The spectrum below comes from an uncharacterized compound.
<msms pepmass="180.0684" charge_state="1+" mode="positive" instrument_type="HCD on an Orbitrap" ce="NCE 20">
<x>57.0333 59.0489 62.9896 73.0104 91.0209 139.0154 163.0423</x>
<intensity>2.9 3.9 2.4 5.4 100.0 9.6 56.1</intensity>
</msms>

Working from [M+H]+: M = 180.0684 - 1.0073 = 179.0611 Da.
Even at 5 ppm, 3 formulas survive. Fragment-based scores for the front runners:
C7H6FN5 +2.2 ppm, 0%
C6H13NO3S -2.7 ppm, 95%
C4H7F2N5O -4.1 ppm, 35%
m/z 91.0209: C3H7OS+ (C6H13NO3S); unassigned (C4H7F2N5O).
In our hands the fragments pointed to C6H13NO3S: -2.7 ppm, RDBE 1.
Product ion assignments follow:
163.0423 C6H11O3S+, loss of ammonia (H3N)
91.0209 C3H7OS+, loss of C3H7NO2
73.0104 C3H5S+, loss of C3H9NO3
59.0489 C3H7O+, loss of C3H7NO2S
Annotation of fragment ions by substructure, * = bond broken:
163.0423 *C(CSCCCO)C(=O)O
91.0209 *SCCCO
59.0489 *CCCO
Assigned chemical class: Amino acids, peptides, and analogues
The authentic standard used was Fudosteine, C6H13NO3S, SMILES NC(CSCCCO)C(=O)O.
Stereoisomers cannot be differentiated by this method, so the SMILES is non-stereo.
